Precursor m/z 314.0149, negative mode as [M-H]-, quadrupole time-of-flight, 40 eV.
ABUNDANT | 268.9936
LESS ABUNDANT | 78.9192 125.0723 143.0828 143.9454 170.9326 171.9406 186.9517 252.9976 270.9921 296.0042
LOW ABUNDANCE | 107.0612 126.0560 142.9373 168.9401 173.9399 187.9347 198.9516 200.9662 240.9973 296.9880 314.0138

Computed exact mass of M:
315.0219
Determine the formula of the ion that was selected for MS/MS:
C11H13BrN3O3-
What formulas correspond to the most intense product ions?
296.0042 C11H11BrN3O2-, 268.9936 C10H10BrN2O2-, 186.9517 C5H4BrN2O-, 171.9406 C5H3BrNO-, 170.9326 C5H2BrNO-, 143.9454 C4H3BrN-, 125.0723 C6H9N2O-, 78.9192 Br-
Any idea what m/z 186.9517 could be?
C5H4BrN2O-
Which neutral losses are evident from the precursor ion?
H2O (water) to 296.0042; CH3NO (formamide (or NH3 + CO)) to 268.9936
Telltale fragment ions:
78.9192 = bromide
MolecularFormula:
C11H14BrN3O3
Rings/DBs:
6
Can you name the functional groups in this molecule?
amide, alcohol, piperidine, aryl bromide
What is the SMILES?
NC(=O)C1(O)CCCN(C(=O)c2cc(Br)c[nH]2)C1
Q: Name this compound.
1-(4-bromo-1H-pyrrole-2-carbonyl)-3-hydroxypiperidine-3-carboxamide
